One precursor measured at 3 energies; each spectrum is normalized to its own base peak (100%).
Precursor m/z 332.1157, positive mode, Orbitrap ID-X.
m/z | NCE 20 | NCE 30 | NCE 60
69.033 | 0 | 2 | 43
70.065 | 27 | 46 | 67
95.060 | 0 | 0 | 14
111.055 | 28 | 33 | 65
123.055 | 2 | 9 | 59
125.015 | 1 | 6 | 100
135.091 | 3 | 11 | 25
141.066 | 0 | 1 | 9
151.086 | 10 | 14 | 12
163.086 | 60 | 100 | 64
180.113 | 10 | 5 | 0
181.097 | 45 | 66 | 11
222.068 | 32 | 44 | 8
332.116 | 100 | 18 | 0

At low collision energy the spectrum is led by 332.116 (C17H19ClN3O2+); at high energy, 125.015 (C7H6Cl+) takes over.
ADDUCT	[M+H]+
FRAGMENTS	222.068 C12H13ClNO+; 163.086 C9H11N2O+; 151.086 C8H11N2O+; 135.091 C8H11N2+; 125.015 C7H6Cl+; 123.055 C6H7N2O+; 111.055 C5H7N2O+; 95.060 C5H7N2+
FORMULA	C17H18ClN3O2
SMILES	Cc1ccc(=O)n(CC2CN(C(=O)Cc3ccc(Cl)cc3)C2)n1
